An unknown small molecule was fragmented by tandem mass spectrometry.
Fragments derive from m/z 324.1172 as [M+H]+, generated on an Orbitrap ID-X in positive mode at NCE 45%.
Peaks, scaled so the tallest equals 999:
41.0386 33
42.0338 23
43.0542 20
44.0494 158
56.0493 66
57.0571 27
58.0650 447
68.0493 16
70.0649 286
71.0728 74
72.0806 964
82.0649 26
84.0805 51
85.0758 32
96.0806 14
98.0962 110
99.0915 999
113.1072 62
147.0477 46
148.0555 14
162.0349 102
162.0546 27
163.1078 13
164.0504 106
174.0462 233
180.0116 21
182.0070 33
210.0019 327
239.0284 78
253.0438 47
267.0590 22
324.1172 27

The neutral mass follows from [M+H]+ as 324.1172 - 1.0073 = 323.1099 Da.
We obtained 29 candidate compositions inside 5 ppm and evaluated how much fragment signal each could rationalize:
C10H19ClFN7S +1.2 ppm, 93%
C15H18FN3O2S -1.4 ppm, 100%
C7H20ClF2N7OS -2.3 ppm, 94%
C8H15F2N9OS +3.4 ppm, 89%
Consensus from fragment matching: C15H18FN3O2S (-1.4 ppm error, RDBE 8).
Fragment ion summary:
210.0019 C9H5FNO2S+, loss of C6H14N2
99.0915 C5H11N2+, loss of C10H8FNO2S
72.0806 C4H10N+, loss of C11H9FN2O2S
70.0649 C4H8N+, loss of C11H11FN2O2S
58.0650 C3H8N+, loss of C12H11FN2O2S
Identified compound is Ripasudil; C15H18FN3O2S; CC1CNCCCN1S(=O)(=O)c1cccc2cncc(F)c12
Based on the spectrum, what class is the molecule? Organoheterocyclic compounds / Isoquinolines and derivatives
